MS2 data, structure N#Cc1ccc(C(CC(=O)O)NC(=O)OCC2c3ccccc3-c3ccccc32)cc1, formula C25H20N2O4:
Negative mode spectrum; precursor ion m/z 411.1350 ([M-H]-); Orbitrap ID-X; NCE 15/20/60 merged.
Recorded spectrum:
tall (over 30%): 215.0454 [C11H7N2O3-] 189.0661 [C10H9N2O2-] 128.0506 [C9H6N-]
medium (5 to 30%): 102.0349 [C7H4N-] 41.9981 [CNO-]
short (up to 5%): 145.0766 [C9H9N2-] 143.0613 [C9H7N2-]
